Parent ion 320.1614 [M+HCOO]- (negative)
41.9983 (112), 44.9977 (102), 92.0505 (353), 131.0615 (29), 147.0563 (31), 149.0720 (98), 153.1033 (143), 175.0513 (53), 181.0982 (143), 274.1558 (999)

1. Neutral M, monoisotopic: 275.1634
2. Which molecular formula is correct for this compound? C15H21N3O2
3. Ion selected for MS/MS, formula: C16H22N3O4-
4. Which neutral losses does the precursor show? CH2O2 (formic acid from the adduct) to 274.1558
5. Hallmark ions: 41.9983 = cyanate
6. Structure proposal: n1cccc(C(=O)NCC(=O)NC2CCCCC2)c1C
7. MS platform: Orbitrap ID-X, MSn scans merged into one pseudo-MS2
8. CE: merged NCE 15/20/40/60
